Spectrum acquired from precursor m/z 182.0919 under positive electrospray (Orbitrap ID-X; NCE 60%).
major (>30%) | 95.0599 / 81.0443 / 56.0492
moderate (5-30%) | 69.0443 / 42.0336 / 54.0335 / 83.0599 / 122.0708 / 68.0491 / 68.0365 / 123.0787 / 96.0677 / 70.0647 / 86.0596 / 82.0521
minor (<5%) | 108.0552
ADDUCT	[M+H]+
FORMULA	C8H11N3O2
SMILES	O=C(O)CN1CCn2ccnc2C1
